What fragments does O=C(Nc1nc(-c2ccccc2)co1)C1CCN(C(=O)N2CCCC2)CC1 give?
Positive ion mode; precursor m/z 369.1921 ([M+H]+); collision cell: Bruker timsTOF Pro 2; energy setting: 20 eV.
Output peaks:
SMALL, 0-5%:
181.134 258.124 84.081
MEDIUM, 5-30%:
298.119 98.061 254.130 187.051 161.072
LARGE, 30-100%:
209.129 112.076 369.193
